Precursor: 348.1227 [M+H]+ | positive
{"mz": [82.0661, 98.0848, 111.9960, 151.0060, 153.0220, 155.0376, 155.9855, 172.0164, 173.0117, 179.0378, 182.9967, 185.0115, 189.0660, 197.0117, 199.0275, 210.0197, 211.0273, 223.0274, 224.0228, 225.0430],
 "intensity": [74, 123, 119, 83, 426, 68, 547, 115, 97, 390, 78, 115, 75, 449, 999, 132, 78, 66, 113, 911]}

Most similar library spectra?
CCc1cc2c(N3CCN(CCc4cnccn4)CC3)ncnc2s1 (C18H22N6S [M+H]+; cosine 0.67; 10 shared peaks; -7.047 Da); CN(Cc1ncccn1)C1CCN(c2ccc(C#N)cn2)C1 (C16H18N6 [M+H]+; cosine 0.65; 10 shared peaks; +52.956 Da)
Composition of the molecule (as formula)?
C16H18ClN5O2
What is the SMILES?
O=C(O)c1cnc(N2CCN(CCc3cnccn3)CC2)c(Cl)c1
Instrument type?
Bruker timsTOF Pro 2
Which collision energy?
60 eV
Collision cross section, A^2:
183.9
